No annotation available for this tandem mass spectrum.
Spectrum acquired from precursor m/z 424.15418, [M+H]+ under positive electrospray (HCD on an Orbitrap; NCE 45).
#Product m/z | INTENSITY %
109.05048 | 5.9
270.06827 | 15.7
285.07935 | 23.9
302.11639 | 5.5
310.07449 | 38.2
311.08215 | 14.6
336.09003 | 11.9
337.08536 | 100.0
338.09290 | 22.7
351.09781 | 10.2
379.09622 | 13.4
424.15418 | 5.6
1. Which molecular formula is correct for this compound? C22H22ClN5O2
2. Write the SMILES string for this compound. CCNC(=O)CC1N=C(c2ccc(Cl)cc2)c2cc(OC)ccc2-n2c(C)nnc21
